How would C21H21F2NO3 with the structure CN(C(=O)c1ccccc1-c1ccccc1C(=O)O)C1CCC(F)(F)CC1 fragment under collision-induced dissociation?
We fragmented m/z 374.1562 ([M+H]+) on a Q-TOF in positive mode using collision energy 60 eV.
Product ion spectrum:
77.0388 = 0.301 (C6H5+); 79.0545 = 0.597 (C6H7+); 99.0607 = 1.000 (C6H8F+); 151.0545 = 0.096 (C12H7+); 152.0623 = 0.342 (C12H8+); 153.0702 = 0.530 (C12H9+); 165.0703 = 0.206 (C13H9+); 178.0651 = 0.038 (C13H8N+); 179.0730 = 0.094 (C13H9N+); 181.0654 = 0.465; 192.0809 = 0.046 (C14H10N+); 193.0878 = 0.041; 194.0968 = 0.264 (C14H12N+); 238.0875 = 0.061
Ion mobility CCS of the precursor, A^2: 182.3
